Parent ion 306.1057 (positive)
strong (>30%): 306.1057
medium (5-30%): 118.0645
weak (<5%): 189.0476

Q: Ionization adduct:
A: [M+H]+
Q: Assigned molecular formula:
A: C18H15N3S
Q: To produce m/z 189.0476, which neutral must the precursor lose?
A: C8H7N
Q: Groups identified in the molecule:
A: nitrile, benzene ring, indole, thiophene
Q: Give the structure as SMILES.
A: c1(C#N)c(N=Cc2c[nH]c3ccccc23)sc2c1CCCC2
Q: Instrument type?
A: Orbitrap ID-X
Q: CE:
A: NCE 20
